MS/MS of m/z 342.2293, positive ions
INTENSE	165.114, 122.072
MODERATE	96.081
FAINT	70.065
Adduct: [M+H]+
Neutral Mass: 341.2216
Candidate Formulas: C19H27N5O (+1.4 ppm), C18H32ClN3O (-4.0 ppm), C14H27F4N5 (+5.2 ppm), C16H33F2NO2S (+5.9 ppm); 19 CHNOPSFCl formulas within 10 ppm
Formula: C19H27N5O
Groups: amide; tertiary amine; benzene ring; piperidine
Smiles: CC(C)N(Cc1ccccc1)C(=O)CN1CCC(c2nnc[nH]2)CC1
Name: N-benzyl-N-(propan-2-yl)-2-[4-(4H-1,2,4-triazol-3-yl)piperidin-1-yl]acetamide
Instrument: Bruker timsTOF Pro 2
Collision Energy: 40 eV
Ccs: 187.5
